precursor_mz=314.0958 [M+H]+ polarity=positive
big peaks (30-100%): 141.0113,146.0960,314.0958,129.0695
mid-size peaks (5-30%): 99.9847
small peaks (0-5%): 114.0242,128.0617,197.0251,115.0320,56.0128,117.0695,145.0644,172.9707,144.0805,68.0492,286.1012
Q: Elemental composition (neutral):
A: C16H15N3O2S
Q: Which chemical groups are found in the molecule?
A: imide, urea, benzene ring, pyrrolidine
Q: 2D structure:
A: Cc1cc(N2C(=O)C3CCC(c4ccccc4)N3C2=O)sn1
Q: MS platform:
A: Orbitrap ID-X
Q: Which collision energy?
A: NCE 20/30/60 merged
